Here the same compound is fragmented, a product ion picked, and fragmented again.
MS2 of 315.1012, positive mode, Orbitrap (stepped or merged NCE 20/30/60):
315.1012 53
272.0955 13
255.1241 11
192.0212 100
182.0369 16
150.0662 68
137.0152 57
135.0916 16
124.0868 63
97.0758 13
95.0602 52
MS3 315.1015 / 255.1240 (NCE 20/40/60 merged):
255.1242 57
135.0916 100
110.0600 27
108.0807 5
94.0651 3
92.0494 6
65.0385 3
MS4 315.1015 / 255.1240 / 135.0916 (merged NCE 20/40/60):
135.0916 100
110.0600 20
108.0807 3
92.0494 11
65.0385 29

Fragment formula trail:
C16H16ClN4O+, minus C2HCl gives C14H15N4O+
Question: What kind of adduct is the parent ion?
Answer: [M+H]+
Question: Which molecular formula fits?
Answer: C16H15ClN4O
Question: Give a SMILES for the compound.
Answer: Cc1cc(Cl)cc2cc(C(=O)N3Cc4cnn(C)c4C3)[nH]c12
